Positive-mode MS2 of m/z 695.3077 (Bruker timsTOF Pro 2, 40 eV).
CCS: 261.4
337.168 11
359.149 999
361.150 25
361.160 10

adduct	[2M+Na]+
formula	C19H20N4O2
rdbe	12
